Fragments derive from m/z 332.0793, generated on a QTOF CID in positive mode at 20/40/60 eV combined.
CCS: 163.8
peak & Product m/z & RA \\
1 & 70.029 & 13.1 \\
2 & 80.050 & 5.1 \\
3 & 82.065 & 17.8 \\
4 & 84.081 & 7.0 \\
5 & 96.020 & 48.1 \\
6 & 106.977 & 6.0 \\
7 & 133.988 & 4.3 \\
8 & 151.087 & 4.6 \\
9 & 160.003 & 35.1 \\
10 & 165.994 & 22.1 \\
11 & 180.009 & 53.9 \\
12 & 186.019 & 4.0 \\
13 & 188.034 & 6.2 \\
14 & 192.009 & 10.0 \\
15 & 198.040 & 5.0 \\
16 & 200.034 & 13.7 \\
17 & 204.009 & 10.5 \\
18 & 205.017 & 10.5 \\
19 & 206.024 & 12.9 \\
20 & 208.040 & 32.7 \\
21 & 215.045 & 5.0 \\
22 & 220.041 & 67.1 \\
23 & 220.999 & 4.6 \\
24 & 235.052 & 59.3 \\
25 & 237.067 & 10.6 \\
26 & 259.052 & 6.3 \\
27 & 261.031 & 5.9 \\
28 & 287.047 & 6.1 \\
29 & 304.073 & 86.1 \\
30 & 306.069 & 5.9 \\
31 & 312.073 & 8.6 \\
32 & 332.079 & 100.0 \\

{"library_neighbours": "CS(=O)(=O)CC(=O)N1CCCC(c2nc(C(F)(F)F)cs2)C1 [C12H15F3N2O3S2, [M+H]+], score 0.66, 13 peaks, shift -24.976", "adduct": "[M+H]+", "formula": "C12H12F3N5OS", "fragments": "235.052 C9H10F3N2S+; 220.041 C9H9F3NS+; 180.009 C6H5F3NS+", "smiles": "O=C(c1c[nH]nn1)N1CCCC(c2nc(C(F)(F)F)cs2)C1"}
